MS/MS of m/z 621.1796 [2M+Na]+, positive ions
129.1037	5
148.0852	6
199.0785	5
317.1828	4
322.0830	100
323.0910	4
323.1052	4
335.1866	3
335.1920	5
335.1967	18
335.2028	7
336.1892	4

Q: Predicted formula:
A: C12H17N3O4S
Q: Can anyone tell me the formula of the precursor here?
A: C24H34N6NaO8S2+
Q: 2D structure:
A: COc1ccc(NC(=O)CN2CCCNS2(=O)=O)cc1
Q: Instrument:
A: Bruker timsTOF Pro 2
Q: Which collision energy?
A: 40 eV
Q: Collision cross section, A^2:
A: 242.7
